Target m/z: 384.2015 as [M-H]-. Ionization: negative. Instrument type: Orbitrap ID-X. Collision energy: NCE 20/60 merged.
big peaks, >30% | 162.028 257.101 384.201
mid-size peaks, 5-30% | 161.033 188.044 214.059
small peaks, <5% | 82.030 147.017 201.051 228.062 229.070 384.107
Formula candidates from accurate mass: C18H26F3N5O (-0.4 ppm), C12H28FN7O6 (+0.7 ppm), C17H30F3NO5 (+3.0 ppm), C19H31NO7 (-3.3 ppm); 25 CHNOPSFCl formulas within 5 ppm. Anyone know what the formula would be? C18H26F3N5O. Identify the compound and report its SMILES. O=C(CN1CCC(Nc2cc(C(F)(F)F)ncn2)CC1)N1CCCCCC1.
